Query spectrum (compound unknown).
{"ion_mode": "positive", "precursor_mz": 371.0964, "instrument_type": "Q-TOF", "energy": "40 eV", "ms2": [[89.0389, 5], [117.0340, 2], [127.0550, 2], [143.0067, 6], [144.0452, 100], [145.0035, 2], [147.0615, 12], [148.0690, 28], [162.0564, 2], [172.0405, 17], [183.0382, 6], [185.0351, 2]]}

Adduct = [M+H]+
Formula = C20H16ClFN2O2
Groups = amide, benzene ring, pyridine, aryl fluoride, aryl chloride
Smiles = O=C(NC1CC(c2ccc(F)c(Cl)c2)C1)c1cc2ccccc2c(=O)[nH]1
Name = 1-oxo-N-[(1r,3r)-3-(3-chloro-4-fluorophenyl)cyclobutyl]-1,2-dihydroisoquinoline-3-carboxamide
